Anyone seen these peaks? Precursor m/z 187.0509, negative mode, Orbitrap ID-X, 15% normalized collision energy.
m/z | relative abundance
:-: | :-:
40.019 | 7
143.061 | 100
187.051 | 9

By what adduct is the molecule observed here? [M-H]-
Which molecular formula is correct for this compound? C10H8N2O2
In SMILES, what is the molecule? O=C(O)c1cc(-c2ccccc2)n[nH]1
